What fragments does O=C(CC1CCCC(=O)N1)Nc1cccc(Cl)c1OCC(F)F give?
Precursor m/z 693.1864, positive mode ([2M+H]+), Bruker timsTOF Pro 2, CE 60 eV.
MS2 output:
98.060 100 C5H8NO+
140.071 27
347.097 8 C15H18ClF2N2O3+
CCS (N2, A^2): 237.9
